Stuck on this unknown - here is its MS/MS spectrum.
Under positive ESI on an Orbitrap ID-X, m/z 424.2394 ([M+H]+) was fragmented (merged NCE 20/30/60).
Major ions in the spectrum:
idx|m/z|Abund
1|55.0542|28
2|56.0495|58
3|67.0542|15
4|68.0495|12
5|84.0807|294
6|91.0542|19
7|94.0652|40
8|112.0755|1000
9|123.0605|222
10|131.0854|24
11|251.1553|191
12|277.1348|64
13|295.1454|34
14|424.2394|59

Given [M+H]+, one obtains M = 424.2394 - 1.0073 = 423.2321 Da.
Filtering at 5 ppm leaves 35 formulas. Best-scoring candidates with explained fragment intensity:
C25H30FN3O2 -0.2 ppm, 100%
C16H32F2N7O2P -0.5 ppm, 100%
C22H31F2N3O3 -2.9 ppm, 100%
C23H35FNO3P -4.1 ppm, 100%
C25H30FN3O2 and C22H31F2N3O3 explain the fragments about equally well. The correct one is C25H30FN3O2 (-0.2 ppm, RDBE 12).
Assigned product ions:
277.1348 C15H18FN2O2+, loss of C10H13N
251.1553 C14H20FN2O+, loss of C11H11NO
123.0605 C8H8F+, loss of C17H23N3O2
112.0755 C6H10NO+, loss of C19H21FN2O
94.0652 C6H8N+, loss of C19H23FN2O2
84.0807 C5H10N+, loss of C20H21FN2O2; tetrahydropyridinium (piperidine type)
56.0495 C3H6N+, loss of C22H25FN2O2
Substructure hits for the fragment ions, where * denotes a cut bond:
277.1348 *C(=O)N1CCC(C(=O)NCc2ccc(C)c(F)c2)CC1
251.1553 *N1CCC(C(=O)NCc2ccc(C)c(F)c2)CC1
123.0605 *Cc1ccc(C)c(F)c1
84.0807 *C1CCN(*)CC1
The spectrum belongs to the C25H30FN3O2 compound Cc1ccc(CNC(=O)C2CCN(C(=O)NC3CC(c4ccccc4)C3)CC2)cc1F.
